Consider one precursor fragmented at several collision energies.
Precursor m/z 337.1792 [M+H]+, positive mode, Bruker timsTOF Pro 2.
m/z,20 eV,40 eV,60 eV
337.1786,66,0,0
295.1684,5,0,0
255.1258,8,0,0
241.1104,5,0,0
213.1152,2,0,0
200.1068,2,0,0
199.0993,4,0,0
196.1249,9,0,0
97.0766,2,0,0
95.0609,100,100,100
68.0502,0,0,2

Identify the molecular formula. C15H21FN6O2. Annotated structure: Cc1nc(C(=O)N(C)CC2CC(F)CN2Cc2ccnn2C)no1.
